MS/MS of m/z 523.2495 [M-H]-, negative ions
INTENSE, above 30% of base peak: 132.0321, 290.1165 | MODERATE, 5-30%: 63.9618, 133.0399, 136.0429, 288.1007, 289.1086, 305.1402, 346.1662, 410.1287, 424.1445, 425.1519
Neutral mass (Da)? 524.2570
What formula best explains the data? C27H36N6O3S
Elemental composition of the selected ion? C27H35N6O3S-
Annotated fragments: 424.1445 C21H22N5O3S-, 410.1287 C20H20N5O3S-, 63.9618 O2S-
Which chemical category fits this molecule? Benzene and substituted derivatives / Benzenesulfonamides
Structural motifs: tertiary amine, aniline nitrogen, sulfonamide, benzene ring, pyrrolidine, pyrimidine
Annotation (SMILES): Cc1cnc(Nc2ccc(OCCN3CCCC3)cc2)nc1Nc1cccc(S(=O)(=O)NC(C)(C)C)c1
State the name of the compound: Fedratinib
Which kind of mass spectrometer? Orbitrap ID-X
CE: 60% (normalized)
